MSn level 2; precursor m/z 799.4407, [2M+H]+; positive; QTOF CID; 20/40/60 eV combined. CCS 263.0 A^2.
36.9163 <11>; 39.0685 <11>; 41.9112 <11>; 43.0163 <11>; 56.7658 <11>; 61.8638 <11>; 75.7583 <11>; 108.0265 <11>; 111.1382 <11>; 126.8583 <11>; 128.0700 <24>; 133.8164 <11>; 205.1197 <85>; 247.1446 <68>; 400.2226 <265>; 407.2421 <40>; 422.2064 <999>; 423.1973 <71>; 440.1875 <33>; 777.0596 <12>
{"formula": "C22H29N3O4", "smiles": "COc1cc(C2(c3noc(C4CCCCN4C(C)=O)n3)CCCC2)ccc1OC"}
